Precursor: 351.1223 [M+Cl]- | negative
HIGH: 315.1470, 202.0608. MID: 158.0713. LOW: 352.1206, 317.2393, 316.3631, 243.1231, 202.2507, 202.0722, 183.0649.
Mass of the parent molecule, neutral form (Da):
316.1535
Formula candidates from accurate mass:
C14H22F2N4S (-1.3 ppm), C16H20N4O3 (-2.0 ppm), C9H25N4O6P (+5.5 ppm), C16H25FO3S (+6.5 ppm); 38 CHNOPSFCl formulas within 10 ppm
Deduce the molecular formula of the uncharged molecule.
C16H20N4O3
What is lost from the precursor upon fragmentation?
ClH (hydrogen chloride) to 315.1470
Output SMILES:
Cc1nc(-c2cccc(C(=O)OC(C)C(=O)NC(C)C)c2)n[nH]1
Chemical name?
1-[(propan-2-yl)carbamoyl]ethyl 3-(5-methyl-1H-1,2,4-triazol-3-yl)benzoate
Which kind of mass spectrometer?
Bruker timsTOF Pro 2
Energy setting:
stepped 20/40/60 eV
CCS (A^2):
183.6
